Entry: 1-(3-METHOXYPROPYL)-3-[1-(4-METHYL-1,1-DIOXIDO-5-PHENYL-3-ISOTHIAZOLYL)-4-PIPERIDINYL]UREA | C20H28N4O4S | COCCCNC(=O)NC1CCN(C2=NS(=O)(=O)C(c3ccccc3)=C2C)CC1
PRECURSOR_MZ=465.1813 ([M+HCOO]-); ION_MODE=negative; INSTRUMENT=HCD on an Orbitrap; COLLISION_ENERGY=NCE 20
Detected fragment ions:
strong (>30%): 44.998
medium (5-30%): 304.111 [C15H18N3O2S-] 419.175 [C20H27N4O4S-]
weak (<5%): 465.180
